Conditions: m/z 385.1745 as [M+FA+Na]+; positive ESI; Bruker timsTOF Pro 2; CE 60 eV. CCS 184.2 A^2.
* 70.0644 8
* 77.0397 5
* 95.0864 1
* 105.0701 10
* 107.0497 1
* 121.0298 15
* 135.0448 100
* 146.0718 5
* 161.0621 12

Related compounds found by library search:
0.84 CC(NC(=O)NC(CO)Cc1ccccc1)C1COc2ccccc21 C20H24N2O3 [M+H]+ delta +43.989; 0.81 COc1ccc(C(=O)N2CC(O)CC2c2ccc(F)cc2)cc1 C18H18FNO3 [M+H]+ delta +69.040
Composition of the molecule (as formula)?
C18H24N2O3
Assign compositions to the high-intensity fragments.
161.0621 C10H9O2+, 135.0448 C8H7O2+, 121.0298 C7H5O2+
Which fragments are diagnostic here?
77.0397 = phenyl, 70.0644 = pyrrolinium (proline/pyrrolidine immonium)
Functional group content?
urea; benzene ring; piperidine; pyrrolidine
Deduced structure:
CC1(C)C2CN(C(=O)NCCC3COc4ccccc4O3)CC21
